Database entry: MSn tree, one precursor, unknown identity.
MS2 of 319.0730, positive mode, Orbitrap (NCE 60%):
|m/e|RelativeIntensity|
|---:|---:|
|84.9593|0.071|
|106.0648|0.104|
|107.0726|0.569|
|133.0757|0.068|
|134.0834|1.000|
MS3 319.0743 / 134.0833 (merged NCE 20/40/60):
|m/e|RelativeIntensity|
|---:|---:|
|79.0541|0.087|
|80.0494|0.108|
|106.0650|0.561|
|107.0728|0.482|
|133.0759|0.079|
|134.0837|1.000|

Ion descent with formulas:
C15H15N2O4S+, minus C7H5O4S gives C8H10N2+
How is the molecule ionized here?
[M+H]+
State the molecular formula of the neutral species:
C15H14N2O4S
Connectivity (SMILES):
c12cc(NS(=O)(=O)c3cccc4c3OCO4)cnc1CCC2
